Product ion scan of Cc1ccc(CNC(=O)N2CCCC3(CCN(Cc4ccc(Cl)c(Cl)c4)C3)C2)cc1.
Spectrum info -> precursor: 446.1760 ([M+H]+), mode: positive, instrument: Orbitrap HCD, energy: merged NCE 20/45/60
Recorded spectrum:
DOMINANT [over 30%] | 105.0699 [C8H9+]	158.9765 [C7H5Cl2+]
INTERMEDIATE [5 to 30%] | 325.0878 [C16H19Cl2N2O+]	446.1768 [C24H30Cl2N3O+]
MINOR [up to 5%] | 79.0542 [C6H7+]	103.0543 [C8H7+]	110.0965 [C7H12N+]	138.0916 [C8H12NO+]	266.0509 [C14H14Cl2N+]	340.0983 [C16H20Cl2N3O+]
